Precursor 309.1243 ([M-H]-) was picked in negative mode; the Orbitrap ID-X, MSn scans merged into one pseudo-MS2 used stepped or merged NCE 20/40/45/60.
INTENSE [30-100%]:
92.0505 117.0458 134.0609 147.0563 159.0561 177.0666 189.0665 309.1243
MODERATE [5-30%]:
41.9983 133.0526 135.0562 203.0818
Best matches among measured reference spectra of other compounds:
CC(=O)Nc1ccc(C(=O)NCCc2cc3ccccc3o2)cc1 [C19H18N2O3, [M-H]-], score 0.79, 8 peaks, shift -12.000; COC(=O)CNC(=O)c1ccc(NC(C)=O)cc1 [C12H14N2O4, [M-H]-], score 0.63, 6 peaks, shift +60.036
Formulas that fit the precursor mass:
C18H18N2O3 (-0.5 ppm), C12H19N6O2P (+2.8 ppm), C12H24Cl2N4O (-3.7 ppm); 20 CHNOPSFCl formulas within 5 ppm
Based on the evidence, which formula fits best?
C18H18N2O3
What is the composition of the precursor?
C18H17N2O3-
Fragment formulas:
189.0665 C10H9N2O2-; 147.0563 C8H7N2O-; 134.0609 C8H8NO-; 117.0458 C7H5N2-; 92.0505 C6H6N-
Which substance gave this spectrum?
N-[(2,3-dihydro-1-benzofuran-3-yl)methyl]-4-acetamidobenzamide
Q: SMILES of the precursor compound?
CC(=O)Nc1ccc(C(=O)NCC2COc3ccccc32)cc1
